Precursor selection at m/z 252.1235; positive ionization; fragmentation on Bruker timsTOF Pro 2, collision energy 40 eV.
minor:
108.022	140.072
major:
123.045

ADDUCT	[M+H]+
NEUTRAL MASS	251.1158
CANDIDATE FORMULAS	C13H17NO4 (+1.9 ppm), C10H18FNO5 (-2.7 ppm), C14H13N5 (-3.5 ppm), C8H18ClN5O2 (+5.3 ppm), C11H14FN5O (-8.0 ppm); 9 CHNOPSFCl formulas within 10 ppm
FORMULA	C13H17NO4
FRAGMENTS	123.045 C7H7O2+, 108.022 C6H4O2+
SMILES	CCc1ccc(C(=O)NC2CCC(C(=O)O)C2)o1
NAME	3-(5-ethylfuran-2-amido)cyclopentane-1-carboxylic acid
